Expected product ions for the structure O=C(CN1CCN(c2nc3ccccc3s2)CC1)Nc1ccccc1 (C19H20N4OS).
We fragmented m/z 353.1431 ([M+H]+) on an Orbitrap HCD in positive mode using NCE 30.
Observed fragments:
56.0495 20
80.0495 45
82.0651 472
151.0325 262
177.0482 480
189.0481 33
203.0638 39
203.1180 24
206.0749 75
232.0906 999
353.1430 109
